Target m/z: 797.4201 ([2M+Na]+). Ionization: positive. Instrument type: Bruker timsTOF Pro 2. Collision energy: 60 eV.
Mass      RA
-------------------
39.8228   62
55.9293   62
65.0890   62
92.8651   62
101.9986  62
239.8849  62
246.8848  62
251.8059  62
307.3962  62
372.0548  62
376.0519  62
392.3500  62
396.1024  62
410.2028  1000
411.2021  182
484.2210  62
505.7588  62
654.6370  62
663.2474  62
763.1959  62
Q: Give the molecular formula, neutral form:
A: C21H29N3O4
Q: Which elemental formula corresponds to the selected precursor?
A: C42H58N6NaO8+
